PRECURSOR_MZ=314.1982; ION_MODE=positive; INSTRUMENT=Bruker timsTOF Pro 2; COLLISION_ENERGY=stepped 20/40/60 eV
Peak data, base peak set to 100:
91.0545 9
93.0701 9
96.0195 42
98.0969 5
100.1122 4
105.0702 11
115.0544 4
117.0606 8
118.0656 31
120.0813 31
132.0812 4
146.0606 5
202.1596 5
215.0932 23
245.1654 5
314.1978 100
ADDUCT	[M+H]+
NEUTRAL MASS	313.1903
FORMULA	C17H23N5O
FRAGMENTS	215.0932 C11H11N4O+; 146.0606 C9H8NO+; 120.0813 C8H10N+; 118.0656 C8H8N+; 105.0702 C8H9+; 96.0195 C3H2N3O+; 93.0701 C7H9+; 91.0545 C7H7+
NAME	N-({2-[(azepan-1-yl)methyl]phenyl}methyl)-1H-1,2,3-triazole-4-carboxamide
SMILES	O=C(NCc1ccccc1CN1CCCCCC1)c1c[nH]nn1
